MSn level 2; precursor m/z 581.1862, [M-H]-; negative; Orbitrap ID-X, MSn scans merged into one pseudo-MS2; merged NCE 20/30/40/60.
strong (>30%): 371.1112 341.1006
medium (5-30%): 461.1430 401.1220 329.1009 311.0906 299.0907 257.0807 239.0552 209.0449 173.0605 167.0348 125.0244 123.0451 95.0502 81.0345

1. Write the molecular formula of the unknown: C27H34O14
2. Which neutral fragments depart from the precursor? C6H12O6 (a hexose) to 401.1220
3. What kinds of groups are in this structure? ketone; phenol; alcohol; benzene ring
4. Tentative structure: O=C(CCc1ccccc1)c1c(O)c(C2OC(CO)C(O)C(O)C2O)c(O)c(C2OC(CO)C(O)C(O)C2O)c1O
